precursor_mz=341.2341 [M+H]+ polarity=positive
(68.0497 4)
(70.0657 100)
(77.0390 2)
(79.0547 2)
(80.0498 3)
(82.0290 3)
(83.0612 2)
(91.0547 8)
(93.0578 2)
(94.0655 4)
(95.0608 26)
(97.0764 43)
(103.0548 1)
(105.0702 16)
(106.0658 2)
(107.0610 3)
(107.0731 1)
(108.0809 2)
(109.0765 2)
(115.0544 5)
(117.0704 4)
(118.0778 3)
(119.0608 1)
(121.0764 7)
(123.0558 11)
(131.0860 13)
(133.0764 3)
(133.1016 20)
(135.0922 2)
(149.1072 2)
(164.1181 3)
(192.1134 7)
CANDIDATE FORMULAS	C20H28N4O (+1.5 ppm), C17H29FN4O2 (-1.9 ppm), C16H33FO6 (+2.1 ppm), C12H29FN6O4 (+10.0 ppm); 22 CHNOPSFCl formulas within 10 ppm
FORMULA	C20H28N4O
PRECURSOR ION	C20H29N4O+
FRAGMENTS	133.1016 C10H13+; 105.0702 C8H9+; 97.0764 C5H9N2+; 95.0608 C5H7N2+; 70.0657 C4H8N+
SMILES	Cc1cccc(C)c1CCNC(=O)N1CCCC1Cc1ccnn1C
INSTRUMENT	Bruker timsTOF Pro 2
COLLISION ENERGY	60 eV
CCS	174.2
